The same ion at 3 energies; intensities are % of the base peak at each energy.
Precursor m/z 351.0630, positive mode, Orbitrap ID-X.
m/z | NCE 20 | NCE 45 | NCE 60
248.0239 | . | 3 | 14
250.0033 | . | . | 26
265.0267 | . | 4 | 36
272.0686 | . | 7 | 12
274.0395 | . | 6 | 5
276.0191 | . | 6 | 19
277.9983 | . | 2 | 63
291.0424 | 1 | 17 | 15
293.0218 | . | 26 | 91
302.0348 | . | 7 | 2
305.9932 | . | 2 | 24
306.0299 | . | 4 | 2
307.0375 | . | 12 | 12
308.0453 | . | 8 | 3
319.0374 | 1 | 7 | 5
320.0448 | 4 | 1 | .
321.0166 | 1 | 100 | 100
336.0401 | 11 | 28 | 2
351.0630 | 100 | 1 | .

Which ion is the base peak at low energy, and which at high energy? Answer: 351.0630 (C17H16ClO6+) and 321.0166 (C15H10ClO6+), respectively.
- Identify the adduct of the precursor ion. [M+H]+
- Product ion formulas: 336.0401 C16H13ClO6+, 321.0166 C15H10ClO6+, 307.0375 C15H12ClO5+, 293.0218 C14H10ClO5+, 291.0424 C15H12ClO4+, 277.9983 C13H7ClO5+, 276.0191 C14H9ClO4+, 272.0686 C15H12O5+
- Which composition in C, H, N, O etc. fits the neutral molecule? C17H15ClO6
- To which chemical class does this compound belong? Benzofurans
- Suggested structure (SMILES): c1c(OC)c(Cl)c2c(c1OC)C(=O)C1(O2)C(C)=CC(=O)C=C1OC
- What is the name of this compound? Dehydrogriseofulvin
- Documented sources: Penicillium concentricum
